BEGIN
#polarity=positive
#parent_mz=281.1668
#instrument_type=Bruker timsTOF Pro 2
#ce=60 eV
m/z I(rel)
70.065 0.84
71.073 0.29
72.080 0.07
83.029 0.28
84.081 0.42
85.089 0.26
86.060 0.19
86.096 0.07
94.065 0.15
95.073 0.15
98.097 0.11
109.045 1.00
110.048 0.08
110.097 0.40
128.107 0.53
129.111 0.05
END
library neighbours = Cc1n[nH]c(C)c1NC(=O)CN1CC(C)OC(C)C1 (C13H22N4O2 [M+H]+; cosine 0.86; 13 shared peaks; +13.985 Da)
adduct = [M+H]+
formula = C15H21FN2O2
fragments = 128.107 C7H14NO+; 110.097 C7H12N+; 109.045 C7H6F+; 86.060 C4H8NO+; 85.089 C5H11N+; 84.081 C5H10N+; 71.073 C4H9N+; 70.065 C4H8N+
diagnostic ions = 109.045 = fluorobenzyl
rdbe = 6
smiles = CC1CN(CC(=O)NCc2ccccc2F)CC(C)O1
